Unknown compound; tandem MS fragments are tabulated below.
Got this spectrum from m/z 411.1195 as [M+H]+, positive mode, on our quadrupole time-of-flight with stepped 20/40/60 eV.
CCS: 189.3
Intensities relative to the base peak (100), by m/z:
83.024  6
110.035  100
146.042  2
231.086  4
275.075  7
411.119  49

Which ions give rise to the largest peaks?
231.086 C9H10F3N4+, 110.035 C4H4N3O+
What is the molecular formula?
C17H14F4N6O2
What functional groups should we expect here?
amide; benzene ring; pyrrolidine; trifluoromethyl; aryl fluoride
Putative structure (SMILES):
c1(C(=O)N2CCC(c3nc(-c4cccc(F)c4)no3)(C(F)(F)F)C2)ncn(C)n1
